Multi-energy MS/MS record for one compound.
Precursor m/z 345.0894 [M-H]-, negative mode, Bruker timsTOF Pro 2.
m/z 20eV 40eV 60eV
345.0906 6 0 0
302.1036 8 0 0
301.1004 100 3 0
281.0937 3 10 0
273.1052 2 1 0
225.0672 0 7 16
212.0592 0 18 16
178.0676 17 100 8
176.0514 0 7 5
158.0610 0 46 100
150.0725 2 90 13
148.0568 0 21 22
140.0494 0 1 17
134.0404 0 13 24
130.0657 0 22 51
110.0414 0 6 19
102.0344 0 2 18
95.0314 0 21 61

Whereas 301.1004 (C16H14FN2O3-) is the most intense fragment under gentle conditions, 158.0610 (C10H8NO-) prevails under harsh ones.
{"fragments": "301.1004 C16H14FN2O3-, 225.0672 C13H9N2O2-, 212.0592 C12H8N2O2-, 178.0676 C10H9FNO-, 158.0610 C10H8NO-, 150.0725 C9H9FN-, 148.0568 C9H7FN-, 140.0494 C10H6N-", "formula": "C17H15FN2O5", "smiles": "O=C(O)c1ccc(CNC(=O)c2cc(N3CCCC3=O)ccc2F)o1"}
